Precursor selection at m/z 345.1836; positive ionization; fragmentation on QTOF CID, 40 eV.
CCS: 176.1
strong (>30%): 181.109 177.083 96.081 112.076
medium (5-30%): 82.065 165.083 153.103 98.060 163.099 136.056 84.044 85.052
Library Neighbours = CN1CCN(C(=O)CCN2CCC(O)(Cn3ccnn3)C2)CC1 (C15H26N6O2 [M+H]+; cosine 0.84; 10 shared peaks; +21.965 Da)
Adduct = [M+H]+
Neutral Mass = 344.1761
Candidate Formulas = C17H21FN6O (+0.7 ppm), C17H29O5P (+3.1 ppm), C16H25F5O2 (-3.3 ppm); 52 CHNOPSFCl formulas within 10 ppm
Formula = C17H21FN6O
Smiles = N1(Cc2nc3c(F)cccc3n2CC)CCC(O)(Cn2ccnn2)C1
Name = 1-[(1-ethyl-4-fluoro-1H-1,3-benzodiazol-2-yl)methyl]-3-[(1H-1,2,3-triazol-1-yl)methyl]pyrrolidin-3-ol
